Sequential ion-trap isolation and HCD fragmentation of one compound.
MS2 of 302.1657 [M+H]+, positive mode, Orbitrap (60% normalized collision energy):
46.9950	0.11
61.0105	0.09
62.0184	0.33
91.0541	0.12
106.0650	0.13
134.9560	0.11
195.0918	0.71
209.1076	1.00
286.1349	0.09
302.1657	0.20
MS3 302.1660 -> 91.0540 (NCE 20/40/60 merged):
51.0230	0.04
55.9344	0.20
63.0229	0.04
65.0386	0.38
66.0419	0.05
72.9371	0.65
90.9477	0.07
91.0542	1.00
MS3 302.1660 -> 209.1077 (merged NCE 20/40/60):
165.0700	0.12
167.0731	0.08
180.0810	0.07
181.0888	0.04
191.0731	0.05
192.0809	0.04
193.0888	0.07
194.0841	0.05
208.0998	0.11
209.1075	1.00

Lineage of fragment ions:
C20H20N3+ -(C6H7N)-> C14H13N2+
- From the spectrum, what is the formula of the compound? C20H19N3
- Connectivity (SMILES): CC1=CC(=C(c2ccc(N)cc2)c2ccc(N)cc2)C=CC1=N
